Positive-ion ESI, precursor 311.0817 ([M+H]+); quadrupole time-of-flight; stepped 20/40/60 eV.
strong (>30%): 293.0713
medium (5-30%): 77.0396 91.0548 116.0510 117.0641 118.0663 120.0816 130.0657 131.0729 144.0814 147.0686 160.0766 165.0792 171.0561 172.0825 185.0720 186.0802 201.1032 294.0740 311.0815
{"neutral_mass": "310.0736", "precursor_ion": "C12H15N4O4S+", "formula": "C12H14N4O4S", "rdbe": "8", "groups": "carboxylic acid; aniline nitrogen; sulfonamide; benzene ring", "smiles": "Cc1cc(NS(=O)(=O)c2cnnn2C)c(C(=O)O)cc1C", "name": "4,5-dimethyl-2-(1-methyl-1H-1,2,3-triazole-5-sulfonamido)benzoic acid"}
